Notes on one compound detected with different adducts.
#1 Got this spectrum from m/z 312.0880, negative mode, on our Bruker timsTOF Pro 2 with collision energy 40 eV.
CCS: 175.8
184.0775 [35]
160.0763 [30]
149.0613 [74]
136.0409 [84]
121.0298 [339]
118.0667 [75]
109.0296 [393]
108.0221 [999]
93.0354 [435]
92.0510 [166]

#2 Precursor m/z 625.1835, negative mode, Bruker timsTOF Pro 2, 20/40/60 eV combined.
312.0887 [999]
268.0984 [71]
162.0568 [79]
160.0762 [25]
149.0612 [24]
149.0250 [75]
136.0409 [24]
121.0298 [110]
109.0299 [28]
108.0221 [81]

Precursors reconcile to 313.0953 from 312.0880 as [M-H]-; 313.0954 from 625.1835 as [2M-H]-.
formula	C17H15NO5
fragments	from the [2M-H]- precursor, 312.0887 C17H14NO5-, 162.0568 C9H8NO2-, 149.0250 C8H5O3-, 121.0298 C7H5O2-, 108.0221 C6H4O2-
smiles	CC1Oc2ccccc2OC1C(=O)Nc1cccc(C(=O)O)c1
